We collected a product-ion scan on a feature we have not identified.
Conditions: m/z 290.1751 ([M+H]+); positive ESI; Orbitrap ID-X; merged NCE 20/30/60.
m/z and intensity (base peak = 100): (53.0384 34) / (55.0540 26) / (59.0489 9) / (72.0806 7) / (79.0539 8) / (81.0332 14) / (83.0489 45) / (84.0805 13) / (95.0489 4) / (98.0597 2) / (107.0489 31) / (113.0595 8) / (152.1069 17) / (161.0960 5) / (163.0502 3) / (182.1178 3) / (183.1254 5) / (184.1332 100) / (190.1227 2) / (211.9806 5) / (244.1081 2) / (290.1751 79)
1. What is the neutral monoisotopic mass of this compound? 289.1678
2. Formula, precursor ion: C17H24NO3+
3. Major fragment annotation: 184.1332 C10H18NO2+, 83.0489 C5H7O+, 53.0384 C4H5+
4. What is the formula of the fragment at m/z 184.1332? C10H18NO2+
5. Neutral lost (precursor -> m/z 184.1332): C7H6O
6. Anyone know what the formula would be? C17H23NO3
7. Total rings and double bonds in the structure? 7
8. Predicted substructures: ester, methoxy, tertiary amine, benzene ring
9. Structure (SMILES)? COC(=O)C1(CN2Cc3ccccc3OC(C)(C)C2)CC1
